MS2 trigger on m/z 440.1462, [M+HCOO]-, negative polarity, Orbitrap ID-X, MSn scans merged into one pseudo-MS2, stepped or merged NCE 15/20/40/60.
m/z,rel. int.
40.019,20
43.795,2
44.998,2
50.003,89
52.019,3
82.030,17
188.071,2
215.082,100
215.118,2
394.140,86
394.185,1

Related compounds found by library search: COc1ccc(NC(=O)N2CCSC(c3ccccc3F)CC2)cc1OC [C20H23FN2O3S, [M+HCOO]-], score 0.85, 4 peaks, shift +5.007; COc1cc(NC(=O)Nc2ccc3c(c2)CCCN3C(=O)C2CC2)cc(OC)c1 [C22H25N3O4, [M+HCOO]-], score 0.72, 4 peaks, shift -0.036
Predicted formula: C21H21N3O5
Give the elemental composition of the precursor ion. C22H22N3O7-
Which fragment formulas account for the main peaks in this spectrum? 394.140 C21H20N3O5-, 215.082 C12H11N2O2-
Note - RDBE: 13
Proposed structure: COc1cc(NC(=O)c2nn(-c3ccc(C)cc3)c(=O)cc2OC)cc(OC)c1
